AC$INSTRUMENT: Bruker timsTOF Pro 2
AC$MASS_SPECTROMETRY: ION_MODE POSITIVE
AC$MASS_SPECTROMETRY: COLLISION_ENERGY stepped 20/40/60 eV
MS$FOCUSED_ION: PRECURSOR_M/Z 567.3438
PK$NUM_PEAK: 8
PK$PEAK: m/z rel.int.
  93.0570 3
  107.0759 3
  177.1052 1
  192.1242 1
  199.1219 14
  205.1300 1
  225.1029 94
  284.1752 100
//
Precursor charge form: [2M+H]+. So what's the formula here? C17H21N3O. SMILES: Cc1cc(NCc2ccncc2)ccc1C(=O)NC(C)C.
